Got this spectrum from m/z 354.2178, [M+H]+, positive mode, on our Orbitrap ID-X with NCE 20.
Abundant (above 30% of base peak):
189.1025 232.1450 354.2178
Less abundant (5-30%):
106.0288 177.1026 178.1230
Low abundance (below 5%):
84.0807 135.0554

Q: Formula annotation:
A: C21H27N3O2
Q: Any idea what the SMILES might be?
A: Cc1ccc(C)c(OCCNC2CCN(C(=O)c3ccncc3)CC2)c1
